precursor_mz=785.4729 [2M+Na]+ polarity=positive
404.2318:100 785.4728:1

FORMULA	C23H31N3O2
PRECURSOR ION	C46H62N6NaO4+
FRAGMENTS	404.2318 C23H31N3NaO2+
INSTRUMENT	Bruker timsTOF Pro 2
COLLISION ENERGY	20/40/60 eV combined
CCS	275.1
